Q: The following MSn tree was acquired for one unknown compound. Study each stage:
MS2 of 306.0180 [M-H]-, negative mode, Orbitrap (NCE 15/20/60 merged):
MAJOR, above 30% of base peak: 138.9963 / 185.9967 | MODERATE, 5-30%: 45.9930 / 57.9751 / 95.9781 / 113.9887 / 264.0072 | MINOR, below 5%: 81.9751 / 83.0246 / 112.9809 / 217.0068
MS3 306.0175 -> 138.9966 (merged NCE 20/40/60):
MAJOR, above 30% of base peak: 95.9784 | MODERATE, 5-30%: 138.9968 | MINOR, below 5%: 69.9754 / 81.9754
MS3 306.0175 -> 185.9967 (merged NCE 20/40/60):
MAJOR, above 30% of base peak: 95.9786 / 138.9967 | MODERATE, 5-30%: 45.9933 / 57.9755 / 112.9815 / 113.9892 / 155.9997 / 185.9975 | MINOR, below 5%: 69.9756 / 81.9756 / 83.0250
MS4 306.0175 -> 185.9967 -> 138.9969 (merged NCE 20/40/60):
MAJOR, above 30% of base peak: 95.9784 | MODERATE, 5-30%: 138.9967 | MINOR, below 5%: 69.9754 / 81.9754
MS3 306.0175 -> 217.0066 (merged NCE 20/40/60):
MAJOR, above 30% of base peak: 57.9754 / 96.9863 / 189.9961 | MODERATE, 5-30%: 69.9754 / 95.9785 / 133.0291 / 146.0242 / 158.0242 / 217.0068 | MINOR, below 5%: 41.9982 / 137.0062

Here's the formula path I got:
C12H8N3O5S- -(C2H3NO3)-> C10H5N2O2S-
FORMULA: C12H9N3O5S
CLASS: Benzoic acids and derivatives
SMILES: CC(=O)Oc1ccccc1C(=O)Nc1ncc([N+](=O)[O-])s1
NAME: Nitazoxanide
